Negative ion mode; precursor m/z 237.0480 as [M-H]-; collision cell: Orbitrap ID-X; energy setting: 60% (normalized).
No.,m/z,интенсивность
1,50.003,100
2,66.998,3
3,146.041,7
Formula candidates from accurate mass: C11H8F2N2O2 (-0.5 ppm), C12H12FO2P (-2.6 ppm), C13H12ClFO (-3.3 ppm), C7H15N2O3PS (+4.9 ppm); 9 CHNOPSFCl formulas within 5 ppm. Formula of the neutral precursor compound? C11H8F2N2O2. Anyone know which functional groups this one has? carboxylic acid; benzene ring; pyrazole. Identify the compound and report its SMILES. O=C(O)c1cnn(-c2ccccc2)c1C(F)F.
